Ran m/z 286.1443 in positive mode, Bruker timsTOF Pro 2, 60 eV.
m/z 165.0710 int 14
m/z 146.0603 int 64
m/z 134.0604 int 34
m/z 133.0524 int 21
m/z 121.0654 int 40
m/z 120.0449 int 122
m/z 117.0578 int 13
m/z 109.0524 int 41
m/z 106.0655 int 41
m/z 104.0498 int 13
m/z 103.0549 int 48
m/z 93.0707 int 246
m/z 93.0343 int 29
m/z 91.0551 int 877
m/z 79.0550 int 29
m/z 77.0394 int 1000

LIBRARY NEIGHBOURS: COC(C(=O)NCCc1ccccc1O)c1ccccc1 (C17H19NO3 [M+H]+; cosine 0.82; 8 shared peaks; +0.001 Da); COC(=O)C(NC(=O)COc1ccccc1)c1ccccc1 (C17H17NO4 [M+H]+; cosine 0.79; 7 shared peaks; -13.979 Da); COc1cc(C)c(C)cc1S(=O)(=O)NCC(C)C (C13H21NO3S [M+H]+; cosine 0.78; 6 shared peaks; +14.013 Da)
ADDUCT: [M+H]+
NEUTRAL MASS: 285.1365
FORMULA: C17H19NO3
SMILES: OCc1ccc(CN2CC(CO)Oc3ccccc32)cc1
